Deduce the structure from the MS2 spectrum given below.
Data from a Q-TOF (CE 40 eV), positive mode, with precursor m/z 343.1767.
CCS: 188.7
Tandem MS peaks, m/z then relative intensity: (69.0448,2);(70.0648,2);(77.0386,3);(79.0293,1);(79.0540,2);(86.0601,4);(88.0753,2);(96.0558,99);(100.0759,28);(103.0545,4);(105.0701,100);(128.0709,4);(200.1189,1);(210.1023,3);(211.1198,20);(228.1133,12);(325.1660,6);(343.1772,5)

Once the [M+H]+ adduct is accounted for, M = 343.1767 - 1.0073 = 342.1694 Da.
My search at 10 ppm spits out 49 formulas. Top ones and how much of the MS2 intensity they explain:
C18H22N4O3 +0.7 ppm, 98%
C13H23ClN8O +3.2 ppm, 92%
C12H23N8O2P +3.7 ppm, 94%
C11H19FN10O2 +5.2 ppm, 96%
Parsimony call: C18H22N4O3 (+0.7 ppm, RDBE 10) beats C11H19FN10O2, which covers the fragments equally but needs more heteroatom kinds.
Annotated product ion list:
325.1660 C18H21N4O2+, loss of water (H2O)
228.1133 C13H14N3O+, loss of C5H9NO2
211.1198 C9H15N4O2+, loss of C9H8O
128.0709 C6H10NO2+, loss of C12H13N3O
105.0701 C8H9+, loss of C10H14N4O3
103.0545 C8H7+, loss of C10H16N4O3
100.0759 C5H10NO+, loss of C13H13N3O2; methylene-morpholinium
96.0558 C4H6N3+, loss of C14H17NO3
86.0601 C4H8NO+, loss of C14H15N3O2
Give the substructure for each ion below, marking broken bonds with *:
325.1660 *CCN(CC*)C(=O)Cn1ccc(NC(=O)Cc2ccccc2C)n1
228.1133 *Cn1ccc(NC(=O)Cc2ccccc2C)n1
211.1198 *Nc1ccn(CC(=O)N2CCOCC2)n1
128.0709 *CC(=O)N1CCOCC1
Everything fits Cc1ccccc1CC(=O)Nc1ccn(CC(=O)N2CCOCC2)n1, a C18H22N4O3 molecule.
